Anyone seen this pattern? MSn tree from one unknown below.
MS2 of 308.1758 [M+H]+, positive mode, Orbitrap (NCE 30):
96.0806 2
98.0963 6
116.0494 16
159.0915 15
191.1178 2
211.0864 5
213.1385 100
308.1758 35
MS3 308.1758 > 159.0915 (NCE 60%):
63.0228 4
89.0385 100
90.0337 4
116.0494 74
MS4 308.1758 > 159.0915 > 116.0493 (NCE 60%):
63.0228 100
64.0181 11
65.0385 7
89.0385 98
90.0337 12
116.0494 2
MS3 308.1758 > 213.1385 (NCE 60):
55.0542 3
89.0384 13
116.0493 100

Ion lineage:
C19H22N3O+ -(C9H11NO)-> C10H11N2+ -(C2H5N)-> C8H6N+
C19H22N3O+ -(C5H5NO)-> C14H17N2+
Question: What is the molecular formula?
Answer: C19H21N3O
Question: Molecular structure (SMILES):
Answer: N#Cc1ccc(CN2CCCC(COc3ccncc3)C2)cc1
